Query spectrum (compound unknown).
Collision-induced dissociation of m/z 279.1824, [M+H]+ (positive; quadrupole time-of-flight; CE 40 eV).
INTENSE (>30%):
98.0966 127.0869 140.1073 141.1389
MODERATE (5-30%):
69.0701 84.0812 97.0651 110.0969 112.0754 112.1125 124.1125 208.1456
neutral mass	278.1743
fragments	208.1456 C11H18N3O+, 141.1389 C8H17N2+, 140.1073 C8H14NO+, 127.0869 C6H11N2O+, 112.1125 C7H14N+, 98.0966 C6H12N+, 97.0651 C6H9O+, 84.0812 C5H10N+
formula	C14H22N4O2
rdbe	6
smiles	CCCC1(C)C(=O)NCCN1Cc1noc(C2CC2)n1
